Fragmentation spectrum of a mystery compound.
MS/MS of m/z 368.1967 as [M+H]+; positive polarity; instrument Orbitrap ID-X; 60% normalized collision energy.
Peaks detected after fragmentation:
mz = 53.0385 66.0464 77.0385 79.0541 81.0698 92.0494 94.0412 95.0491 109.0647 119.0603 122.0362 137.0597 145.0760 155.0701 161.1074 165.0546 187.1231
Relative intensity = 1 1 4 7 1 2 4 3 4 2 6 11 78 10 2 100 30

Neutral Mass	367.1896
Precursor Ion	C21H26N3O3+
Fragments	187.1231 C12H15N2+; 165.0546 C9H9O3+; 145.0760 C9H9N2+; 137.0597 C8H9O2+; 79.0541 C6H7+
Diagnostic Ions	77.0385 = phenyl
Formula	C21H25N3O3
Rdbe	11
Groups	amide, methoxy, benzene ring, imidazole
Smiles	C(C)(NC(=O)c1ccc(OC)c(OC)c1)c1nc2ccccc2n1CCC
